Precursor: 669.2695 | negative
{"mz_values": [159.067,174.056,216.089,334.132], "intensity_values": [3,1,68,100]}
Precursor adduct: [2M-H]-. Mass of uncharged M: 335.1382. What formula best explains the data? C18H17N5O2. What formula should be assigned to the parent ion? C36H33N10O4-. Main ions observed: 334.132 C18H16N5O2-; 216.089 C10H10N5O-. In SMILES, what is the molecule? O=C(Cc1ccccc1)NCC(=O)Nc1ccc(-c2nnc[nH]2)cc1. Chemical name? 2-phenyl-N-({[4-(4H-1,2,4-triazol-3-yl)phenyl]carbamoyl}methyl)acetamide. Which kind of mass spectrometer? Bruker timsTOF Pro 2. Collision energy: stepped 20/40/60 eV. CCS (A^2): 244.8.
